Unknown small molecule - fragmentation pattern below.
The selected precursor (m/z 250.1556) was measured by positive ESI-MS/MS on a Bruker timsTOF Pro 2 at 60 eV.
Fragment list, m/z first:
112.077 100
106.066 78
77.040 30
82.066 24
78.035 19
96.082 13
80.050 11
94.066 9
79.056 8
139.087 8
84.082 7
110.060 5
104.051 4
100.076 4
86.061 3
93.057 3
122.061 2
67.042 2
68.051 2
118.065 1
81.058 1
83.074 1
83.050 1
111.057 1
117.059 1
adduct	[M+H]+
formula	C13H19N3O2
groups	amide; alcohol; tertiary amine; pyridine; piperidine
name	3-hydroxy-1-[2-(pyridin-4-yl)ethyl]piperidine-3-carboxamide
smiles	C(Cc1ccncc1)N1CCCC(O)(C(N)=O)C1
